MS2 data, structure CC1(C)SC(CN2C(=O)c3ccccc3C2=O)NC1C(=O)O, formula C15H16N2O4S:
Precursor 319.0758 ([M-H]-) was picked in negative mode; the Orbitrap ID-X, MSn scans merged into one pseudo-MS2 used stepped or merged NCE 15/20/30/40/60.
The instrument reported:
MZ  INTENSITY [%]  label
41.998  36  CNO-
98.024  18  C4H4NO2-
146.024  100  C8H4NO2-
319.076  13  C15H15N2O4S-
